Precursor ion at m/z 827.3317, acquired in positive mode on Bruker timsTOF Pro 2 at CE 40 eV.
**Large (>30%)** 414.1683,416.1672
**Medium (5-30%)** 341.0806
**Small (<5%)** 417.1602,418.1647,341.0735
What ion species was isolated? [2M+H]+
Which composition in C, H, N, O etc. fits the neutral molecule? C21H24ClN5O2
Formula, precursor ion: C42H49Cl2N10O4+
